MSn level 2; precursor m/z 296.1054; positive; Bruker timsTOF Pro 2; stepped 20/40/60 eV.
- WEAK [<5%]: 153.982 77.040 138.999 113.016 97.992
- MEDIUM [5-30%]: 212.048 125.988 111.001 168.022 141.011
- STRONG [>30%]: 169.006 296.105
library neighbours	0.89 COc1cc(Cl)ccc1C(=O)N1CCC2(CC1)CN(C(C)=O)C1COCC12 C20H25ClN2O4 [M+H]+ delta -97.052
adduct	[M+H]+
formula	C15H18ClNO3
fragments	212.048 C10H11ClNO2+; 169.006 C8H6ClO2+; 168.022 C8H7ClNO+; 153.982 C7H3ClO2+; 141.011 C7H6ClO+; 125.988 C6H3ClO+; 111.001 C6H4Cl+; 77.040 C6H5+
groups	amide, methoxy, benzene ring, morpholine, aryl chloride
smiles	COc1cc(Cl)ccc1C(=O)N1CCOCC1C1CC1
